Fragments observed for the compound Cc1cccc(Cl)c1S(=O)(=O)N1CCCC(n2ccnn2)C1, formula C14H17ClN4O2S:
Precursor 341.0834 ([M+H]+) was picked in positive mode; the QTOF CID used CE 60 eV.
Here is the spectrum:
strong (>30%): 125.016
medium (5-30%): 89.039 [C7H5+] 99.000
weak (<5%): 82.066 [C5H8N+]
